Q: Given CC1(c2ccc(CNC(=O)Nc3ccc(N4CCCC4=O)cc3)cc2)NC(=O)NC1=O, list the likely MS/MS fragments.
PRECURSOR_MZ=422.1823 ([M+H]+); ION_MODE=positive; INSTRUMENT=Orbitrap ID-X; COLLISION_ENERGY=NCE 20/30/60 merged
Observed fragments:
strong (>30%): 132.0807 [C9H10N+] 160.0756 [C10H10NO+] 177.1022 [C10H13N2O+] 203.0814 [C11H11N2O2+]
medium (5-30%): 69.0334 [C4H5O+] 105.0698 [C8H9+] 115.0542 [C9H7+] 121.0760 [C7H9N2+] 145.0522 [C9H7NO+] 334.1549 [C20H20N3O2+] 422.1817 [C22H24N5O4+]
weak (<5%): 117.0574 [C8H7N+] 117.0698 [C9H9+] 176.0945 [C10H12N2O+] 220.1081 [C11H14N3O2+] 317.1283 [C20H17N2O2+]
